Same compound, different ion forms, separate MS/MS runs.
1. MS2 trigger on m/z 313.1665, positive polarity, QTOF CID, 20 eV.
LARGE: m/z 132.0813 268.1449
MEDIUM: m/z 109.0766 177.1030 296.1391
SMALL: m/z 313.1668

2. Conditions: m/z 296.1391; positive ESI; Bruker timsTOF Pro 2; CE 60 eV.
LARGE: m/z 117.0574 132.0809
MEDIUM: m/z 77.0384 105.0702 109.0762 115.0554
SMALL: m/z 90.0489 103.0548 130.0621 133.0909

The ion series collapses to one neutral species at 312.1592 from 313.1665 as [M+H]+; 312.1584 from 296.1391 as [M+H-NH3]+.
Question: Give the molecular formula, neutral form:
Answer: C17H20N4O2
Question: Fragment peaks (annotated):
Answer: from the [M+H-NH3]+ precursor, 132.0809 C9H10N+; 117.0574 C8H7N+; 109.0762 C6H9N2+; 105.0702 C8H9+; 77.0384 C6H5+
Question: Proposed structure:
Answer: Cc1n[nH]c(C)c1CC(=O)N1CCc2ccccc2C1C(N)=O
Question: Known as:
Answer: 2-[2-(3,5-dimethyl-1H-pyrazol-4-yl)acetyl]-1,2,3,4-tetrahydroisoquinoline-1-carboxamide
